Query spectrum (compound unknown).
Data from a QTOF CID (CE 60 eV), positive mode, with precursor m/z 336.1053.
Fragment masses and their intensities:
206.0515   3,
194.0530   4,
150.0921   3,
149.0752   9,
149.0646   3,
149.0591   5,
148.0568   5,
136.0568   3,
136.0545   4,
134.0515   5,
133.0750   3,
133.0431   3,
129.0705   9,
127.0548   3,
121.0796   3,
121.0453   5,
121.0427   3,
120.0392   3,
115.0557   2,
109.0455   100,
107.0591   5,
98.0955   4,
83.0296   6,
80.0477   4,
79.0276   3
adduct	[M+Na]+
precursor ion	C15H20FNNaO3S+
diagnostic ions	109.0455 = fluorobenzyl
formula	C15H20FNO3S
rdbe	6
smiles	O=C(Cc1cccc(F)c1)N(C(C)CS(C)(=O)=O)C1CC1
